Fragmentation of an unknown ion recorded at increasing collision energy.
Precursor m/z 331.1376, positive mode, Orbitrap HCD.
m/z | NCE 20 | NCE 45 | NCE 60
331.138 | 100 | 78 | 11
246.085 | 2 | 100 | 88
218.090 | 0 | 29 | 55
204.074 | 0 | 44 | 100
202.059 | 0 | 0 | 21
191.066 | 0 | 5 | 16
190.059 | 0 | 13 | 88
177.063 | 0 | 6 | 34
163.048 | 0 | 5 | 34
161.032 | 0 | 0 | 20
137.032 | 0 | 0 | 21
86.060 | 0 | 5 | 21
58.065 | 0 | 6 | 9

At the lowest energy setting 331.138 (C14H18F3N4O2+) is the base peak; at the highest, 204.074 (C8H9F3N3+) is.
{"adduct": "[M+H]+", "fragments": "246.085 C10H11F3N3O+, 218.090 C9H11F3N3+, 204.074 C8H9F3N3+, 202.059 C8H7F3N3+, 190.059 C7H7F3N3+, 163.048 C6H6F3N2+, 161.032 C6H4F3N2+, 86.060 C4H8NO+", "formula": "C14H17F3N4O2", "smiles": "Cc1nc(N2CCOC(C(=O)NC3CC3)C2)cc(C(F)(F)F)n1"}
